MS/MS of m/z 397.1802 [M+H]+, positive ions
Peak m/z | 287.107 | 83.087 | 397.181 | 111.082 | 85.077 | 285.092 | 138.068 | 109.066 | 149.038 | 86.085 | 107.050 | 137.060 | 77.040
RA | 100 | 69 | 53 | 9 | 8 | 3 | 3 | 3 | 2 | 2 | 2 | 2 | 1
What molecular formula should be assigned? C19H28N2O5S. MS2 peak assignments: 287.107 C12H19N2O4S+; 111.082 C7H11O+; 83.087 C6H11+. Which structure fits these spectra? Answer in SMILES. CCC1(C(=O)N2CCN(S(=O)(=O)c3cc(OC)ccc3OC)CC2)CCC1. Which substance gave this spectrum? 1-(2,5-dimethoxybenzenesulfonyl)-4-(1-ethylcyclobutanecarbonyl)piperazine. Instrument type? Bruker timsTOF Pro 2. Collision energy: stepped 20/40/60 eV. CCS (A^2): 193.9.
